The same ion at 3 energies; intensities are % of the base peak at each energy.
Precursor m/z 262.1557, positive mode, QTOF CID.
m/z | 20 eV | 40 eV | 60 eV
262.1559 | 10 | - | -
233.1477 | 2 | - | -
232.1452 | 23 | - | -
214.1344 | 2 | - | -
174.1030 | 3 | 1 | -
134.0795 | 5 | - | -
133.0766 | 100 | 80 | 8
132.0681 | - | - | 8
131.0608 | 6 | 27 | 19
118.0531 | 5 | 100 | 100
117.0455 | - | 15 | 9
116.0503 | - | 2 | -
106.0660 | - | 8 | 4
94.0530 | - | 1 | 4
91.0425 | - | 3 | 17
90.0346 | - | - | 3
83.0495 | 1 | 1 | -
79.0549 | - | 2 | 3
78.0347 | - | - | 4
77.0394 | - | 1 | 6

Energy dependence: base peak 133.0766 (C8H9N2+) at low CE -> 118.0531 (C7H6N2+) at high CE.
What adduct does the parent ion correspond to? [M+H]+
What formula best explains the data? C14H19N3O2
Top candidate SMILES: CCC1(C(=O)NC(c2ncccn2)C2CC2)COC1
